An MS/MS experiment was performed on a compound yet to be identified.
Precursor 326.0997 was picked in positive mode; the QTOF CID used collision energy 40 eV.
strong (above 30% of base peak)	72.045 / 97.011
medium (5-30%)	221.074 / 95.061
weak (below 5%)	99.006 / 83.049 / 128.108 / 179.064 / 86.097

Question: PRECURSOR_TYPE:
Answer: [M+H]+
Question: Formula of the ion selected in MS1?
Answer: C14H20N3O2S2+
Question: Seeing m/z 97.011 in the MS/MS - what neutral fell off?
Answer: C9H15N3O2S
Question: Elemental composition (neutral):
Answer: C14H19N3O2S2
Question: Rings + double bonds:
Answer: 7
Question: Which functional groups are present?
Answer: amide, thioether, thiophene
Question: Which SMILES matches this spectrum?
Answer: CC(C)C(Sc1nnc(Cc2cccs2)o1)C(=O)N(C)C
